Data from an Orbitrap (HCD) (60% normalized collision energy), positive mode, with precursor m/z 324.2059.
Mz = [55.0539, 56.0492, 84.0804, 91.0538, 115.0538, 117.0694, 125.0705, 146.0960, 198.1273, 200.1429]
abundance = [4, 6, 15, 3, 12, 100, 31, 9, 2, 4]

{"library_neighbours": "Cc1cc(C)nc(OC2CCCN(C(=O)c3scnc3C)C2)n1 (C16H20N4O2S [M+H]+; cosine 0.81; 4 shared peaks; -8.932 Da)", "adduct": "[M+H]+", "candidate_formulas": "C13H22FN9 (+1.2 ppm), C10H23F2N9O (-2.3 ppm), C14H30ClN3O3 (+3.3 ppm), C20H25N3O (-3.5 ppm), C13H30N3O4P (+3.8 ppm); 8 CHNOPSFCl formulas within 5 ppm", "formula": "C20H25N3O", "smiles": "CCc1cnc(OC2CCN(C3Cc4ccccc4C3)CC2)nc1"}
